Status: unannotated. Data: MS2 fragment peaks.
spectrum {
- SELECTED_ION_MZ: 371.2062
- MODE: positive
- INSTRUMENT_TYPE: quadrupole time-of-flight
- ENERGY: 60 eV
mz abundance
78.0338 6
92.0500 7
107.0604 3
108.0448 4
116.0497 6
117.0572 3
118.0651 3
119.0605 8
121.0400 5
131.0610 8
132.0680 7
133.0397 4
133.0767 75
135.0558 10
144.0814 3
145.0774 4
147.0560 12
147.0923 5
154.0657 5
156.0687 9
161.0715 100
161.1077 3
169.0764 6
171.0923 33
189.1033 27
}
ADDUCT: [M+H]+
PRECURSOR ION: C18H26F3N4O+
FORMULA: C18H25F3N4O
RDBE: 7
NAME: 2-methyl-4-[2-(piperidin-1-yl)pyridine-3-carbonyl]-1-(2,2,2-trifluoroethyl)piperazine
SMILES: CC1CN(C(=O)c2cccnc2N2CCCCC2)CCN1CC(F)(F)F
